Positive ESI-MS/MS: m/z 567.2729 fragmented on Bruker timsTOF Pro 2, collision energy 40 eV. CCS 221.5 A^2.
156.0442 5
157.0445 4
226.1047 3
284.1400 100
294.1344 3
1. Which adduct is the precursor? [2M+H]+
2. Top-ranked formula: C16H17N3O2
3. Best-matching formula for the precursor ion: C32H35N6O4+
4. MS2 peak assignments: 284.1400 C16H18N3O2+; 156.0442 C10H6NO+
5. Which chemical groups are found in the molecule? amide, lactam, benzene ring, pyridine
6. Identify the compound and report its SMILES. CC1CC(=O)NCCN1C(=O)c1cncc2ccccc12
